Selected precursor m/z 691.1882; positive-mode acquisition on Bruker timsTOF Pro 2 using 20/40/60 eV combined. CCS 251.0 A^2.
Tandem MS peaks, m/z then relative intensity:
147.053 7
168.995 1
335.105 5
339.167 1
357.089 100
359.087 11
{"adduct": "[2M+Na]+", "formula": "C16H18N2O4S", "smiles": "c1cccc(C(=O)Nc2ccc(OC)nc2)c1S(=O)(=O)C(C)C"}
